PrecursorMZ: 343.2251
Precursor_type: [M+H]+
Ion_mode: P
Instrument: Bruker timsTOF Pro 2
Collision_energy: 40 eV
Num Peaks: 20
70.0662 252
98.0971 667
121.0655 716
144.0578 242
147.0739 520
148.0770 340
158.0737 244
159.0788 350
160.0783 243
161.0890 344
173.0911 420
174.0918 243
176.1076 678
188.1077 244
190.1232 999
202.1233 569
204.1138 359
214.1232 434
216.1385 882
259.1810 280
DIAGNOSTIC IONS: 70.0662 = pyrrolinium (proline/pyrrolidine immonium)
FORMULA: C18H26N6O
SMILES: COc1cccc(C2C(NC(C)c3nnnn3C)CCN2C2CC2)c1
NAME: 1-cyclopropyl-2-(3-methoxyphenyl)-N-[1-(1-methyl-1H-1,2,3,4-tetrazol-5-yl)ethyl]pyrrolidin-3-amine
